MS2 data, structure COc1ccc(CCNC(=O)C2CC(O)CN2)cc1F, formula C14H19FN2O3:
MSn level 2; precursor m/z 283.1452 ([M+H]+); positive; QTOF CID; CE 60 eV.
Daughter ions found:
68.0495 100 C4H6N+
77.0384 10 C6H5+
86.0600 68 C4H8NO+
103.0541 13 C8H7+
109.0446 13 C7H6F+
121.0448 4 C8H6F+
138.0481 17 C8H7FO+
153.0715 7 C9H10FO+
CCS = 162.3
